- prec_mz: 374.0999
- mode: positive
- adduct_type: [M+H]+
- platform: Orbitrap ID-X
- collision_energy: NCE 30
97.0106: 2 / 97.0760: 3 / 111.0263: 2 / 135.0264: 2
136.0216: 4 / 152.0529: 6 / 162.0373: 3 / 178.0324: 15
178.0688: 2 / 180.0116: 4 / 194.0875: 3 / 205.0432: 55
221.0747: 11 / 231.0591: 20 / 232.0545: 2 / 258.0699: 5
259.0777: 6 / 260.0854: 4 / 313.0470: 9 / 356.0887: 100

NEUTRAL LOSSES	H2O (water) to 356.0887
FORMULA	C18H19N3O2S2
SMILES	O=C(c1nc2ccccc2s1)N1CCN(CC(O)c2cccs2)CC1
